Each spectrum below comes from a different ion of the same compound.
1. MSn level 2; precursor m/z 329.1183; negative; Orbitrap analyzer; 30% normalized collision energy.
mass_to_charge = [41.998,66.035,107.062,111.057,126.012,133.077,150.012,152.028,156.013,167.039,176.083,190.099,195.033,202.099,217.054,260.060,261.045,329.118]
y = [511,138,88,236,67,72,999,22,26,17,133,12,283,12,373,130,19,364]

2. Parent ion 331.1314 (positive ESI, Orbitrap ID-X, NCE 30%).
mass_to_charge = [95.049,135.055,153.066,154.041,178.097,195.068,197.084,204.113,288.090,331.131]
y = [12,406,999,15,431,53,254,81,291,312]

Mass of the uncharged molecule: 330.1256 from 329.1183 as [M-H]-; 330.1241 from 331.1314 as [M+H]+.
Q: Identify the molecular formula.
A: C17H19ClN4O
Q: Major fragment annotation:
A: from the [M+H]+ precursor, 288.090 C15H15ClN3O+, 204.113 C11H14N3O+, 197.084 C10H14ClN2+, 178.097 C9H12N3O+, 135.055 C7H7N2O+
Q: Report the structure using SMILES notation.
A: O=C(c1cc(C2CC2)[nH]n1)N1CCN(c2ccc(Cl)cc2)CC1
Q: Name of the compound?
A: 1-(4-CHLOROPHENYL)-4-(3-CYCLOPROPYL-1H-PYRAZOLE-5-CARBONYL)PIPERAZINE
